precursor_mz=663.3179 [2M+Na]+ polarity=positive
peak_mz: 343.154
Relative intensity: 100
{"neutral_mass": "320.1637", "formula": "C19H20N4O", "instrument": "Bruker timsTOF Pro 2", "collision_energy": "20 eV", "ccs": "270.2"}
